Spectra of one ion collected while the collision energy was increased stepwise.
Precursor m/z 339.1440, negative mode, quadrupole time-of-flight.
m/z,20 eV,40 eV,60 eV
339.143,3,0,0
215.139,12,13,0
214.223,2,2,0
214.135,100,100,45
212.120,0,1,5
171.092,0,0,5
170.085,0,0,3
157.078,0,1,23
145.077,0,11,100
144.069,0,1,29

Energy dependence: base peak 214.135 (C13H16N3-) at low CE -> 145.077 (C9H9N2-) at high CE.
{"adduct": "[M-H]-", "fragments": "214.135 C13H16N3-, 157.078 C10H9N2-, 145.077 C9H9N2-, 144.069 C9H8N2-", "formula": "C16H19F3N4O", "smiles": "Cc1ccc2[nH]c(C3CCCN(C(=O)NCC(F)(F)F)C3)nc2c1"}
